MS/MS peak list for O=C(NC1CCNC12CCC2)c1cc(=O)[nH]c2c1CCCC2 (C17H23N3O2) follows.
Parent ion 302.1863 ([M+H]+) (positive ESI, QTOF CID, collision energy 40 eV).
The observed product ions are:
81.0703	4
82.0658	7
93.0701	3
110.0970	35
120.0812	17
130.0656	6
148.0763	24
162.0920	3
164.1081	16
176.0712	100
193.0980	17
217.1337	5
228.1383	3
245.1659	25
273.1614	3
285.1597	5
